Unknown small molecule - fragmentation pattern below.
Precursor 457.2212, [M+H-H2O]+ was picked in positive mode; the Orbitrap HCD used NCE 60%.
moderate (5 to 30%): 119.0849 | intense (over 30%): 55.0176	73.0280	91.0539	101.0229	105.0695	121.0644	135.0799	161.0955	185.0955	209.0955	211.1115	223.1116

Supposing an [M+H-H2O]+ ion, M works out to 457.2212 + 17.0033 = 474.2245 Da.
98 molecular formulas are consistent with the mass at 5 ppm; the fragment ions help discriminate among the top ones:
C27H35FO4S +1.0 ppm, 100%
C13H35N10O5PS -1.1 ppm, 95%
C26H34O8 -1.9 ppm, 100%
Rather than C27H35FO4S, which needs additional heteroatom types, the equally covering C26H34O8 is selected (-1.9 ppm, RDBE 10).
Diagnostic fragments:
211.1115 C15H15O+, loss of C11H18O6
209.0955 C15H13O+, loss of C11H20O6
161.0955 C11H13O+, loss of C15H20O6
135.0799 C9H11O+, loss of C17H22O6
121.0644 C8H9O+, loss of C18H24O6
105.0695 C8H9+, loss of C18H24O7
101.0229 C4H5O3+, loss of C22H28O4
Substructure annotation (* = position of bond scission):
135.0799 *C(C)C1=CC(=O)C=CC1(*)C
101.0229 *C(=O)CCC(=O)O
Structure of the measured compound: Methylprednisolone hemisuccinate, C26H34O8, CC1CC2C(C(O)CC3(C)C2CCC3(O)C(=O)COC(=O)CCC(=O)O)C2(C)C=CC(=O)C=C12.
Isomeric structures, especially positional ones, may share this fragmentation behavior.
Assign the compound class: Lipids and lipid-like molecules > Steroids and steroid derivatives > Pregnane steroids
